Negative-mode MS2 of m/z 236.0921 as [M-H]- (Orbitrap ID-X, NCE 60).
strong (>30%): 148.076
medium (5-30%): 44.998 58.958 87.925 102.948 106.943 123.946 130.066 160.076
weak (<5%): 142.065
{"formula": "C12H15NO4", "rdbe": "6", "smiles": "c1cc(C(=O)O)cnc1C1(OC)CCOCC1", "name": "6-(4-Methoxyoxan-4-yl)pyridine-3-carboxylic acid"}
